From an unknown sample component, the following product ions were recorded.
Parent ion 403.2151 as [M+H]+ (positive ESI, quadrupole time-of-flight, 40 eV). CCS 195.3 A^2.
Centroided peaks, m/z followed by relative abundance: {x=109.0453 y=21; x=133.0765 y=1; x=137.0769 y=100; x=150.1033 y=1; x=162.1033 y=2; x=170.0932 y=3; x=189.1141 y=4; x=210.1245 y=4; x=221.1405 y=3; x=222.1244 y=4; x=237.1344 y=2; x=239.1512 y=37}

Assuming [M+H]+, what neutral mass results? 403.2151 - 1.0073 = 402.2078 Da.
Of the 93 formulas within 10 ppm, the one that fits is C21H27FN4O3 (+2.7 ppm, RDBE 10).
Which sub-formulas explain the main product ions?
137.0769 C9H10F+, loss of C12H18N4O3
109.0453 C7H6F+, loss of C14H22N4O3; fluorobenzyl
Conclusion: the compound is COCC(=O)Nc1c[nH]nc1C1CCCN(C(=O)C(C)(C)c2ccc(F)cc2)C1, formula C21H27FN4O3.
No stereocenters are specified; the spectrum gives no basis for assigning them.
